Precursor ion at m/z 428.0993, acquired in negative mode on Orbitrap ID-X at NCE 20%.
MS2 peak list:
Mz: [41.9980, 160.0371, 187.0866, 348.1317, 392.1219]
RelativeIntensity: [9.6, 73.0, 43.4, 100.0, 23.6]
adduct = [M+Cl]-
formula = C19H18F3N3O3
smiles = Cc1ccc(N2CC(CNC(=O)Nc3ccccc3C(F)(F)F)OC2=O)cc1
